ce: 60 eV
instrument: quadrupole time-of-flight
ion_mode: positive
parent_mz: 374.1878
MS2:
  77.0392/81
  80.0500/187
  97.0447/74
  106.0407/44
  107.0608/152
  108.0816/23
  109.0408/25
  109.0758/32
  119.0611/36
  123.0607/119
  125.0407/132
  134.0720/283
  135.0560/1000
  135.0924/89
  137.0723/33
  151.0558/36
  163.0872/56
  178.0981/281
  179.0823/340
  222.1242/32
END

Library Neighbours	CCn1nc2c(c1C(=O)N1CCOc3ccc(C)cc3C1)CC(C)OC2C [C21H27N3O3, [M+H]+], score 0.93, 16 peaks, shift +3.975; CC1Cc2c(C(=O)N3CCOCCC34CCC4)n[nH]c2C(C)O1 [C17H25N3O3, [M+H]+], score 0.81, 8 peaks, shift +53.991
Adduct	[M+H]+
Candidate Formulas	C21H28NO3P (-0.4 ppm), C20H24FN3O3 (+0.9 ppm), C17H28ClF4NO (+2.6 ppm), C15H28ClN7S (-2.7 ppm), C13H27N9S2 (-6.9 ppm); 70 CHNOPSFCl formulas within 10 ppm
Formula	C20H24FN3O3
Precursor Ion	C20H25FN3O3+
Fragments	125.0407 C7H6FO+; 123.0607 C8H8F+; 107.0608 C6H7N2+
Smiles	C1(C)OC(C)Cc2c1nn(CC)c2C(=O)N1CCOc2ccc(F)cc2C1
